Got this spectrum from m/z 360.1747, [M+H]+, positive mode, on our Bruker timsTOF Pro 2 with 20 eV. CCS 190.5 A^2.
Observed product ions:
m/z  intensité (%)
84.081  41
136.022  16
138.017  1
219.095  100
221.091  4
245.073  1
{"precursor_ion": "C19H26N3O2S+", "formula": "C19H25N3O2S", "smiles": "O=C(NC1CCC(O)CC1)N1CCCCC1c1nc2ccccc2s1"}
